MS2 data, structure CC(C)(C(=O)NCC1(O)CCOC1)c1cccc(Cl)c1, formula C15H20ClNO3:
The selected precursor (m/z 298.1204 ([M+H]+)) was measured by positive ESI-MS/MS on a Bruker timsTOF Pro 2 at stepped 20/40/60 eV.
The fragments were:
x = [82.065, 83.049, 89.039, 100.076, 125.016, 153.047, 210.068, 280.110, 298.121]
I = [4, 66, 5, 3, 100, 90, 3, 16, 28]
CCS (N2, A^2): 170.1
